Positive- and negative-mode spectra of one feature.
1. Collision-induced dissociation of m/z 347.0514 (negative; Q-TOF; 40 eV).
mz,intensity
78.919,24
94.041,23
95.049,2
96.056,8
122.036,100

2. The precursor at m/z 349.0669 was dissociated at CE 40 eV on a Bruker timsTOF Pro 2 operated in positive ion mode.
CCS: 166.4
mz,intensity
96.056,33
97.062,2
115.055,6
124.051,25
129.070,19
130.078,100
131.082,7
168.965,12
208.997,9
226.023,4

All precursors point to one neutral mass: 348.0587 from 347.0514 as [M-H]-, 348.0596 from 349.0669 as [M+H]+.
1. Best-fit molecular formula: C15H17BrN4O
2. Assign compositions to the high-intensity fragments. from the [M+H]+ precursor, 168.965 C7H6Br+, 130.078 C10H10+, 129.070 C10H9+, 124.051 C5H6N3O+, 96.056 C4H6N3+
3. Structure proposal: c1cc(Br)ccc1CC1CN(C(=O)Cc2nc(C)n[nH]2)C1
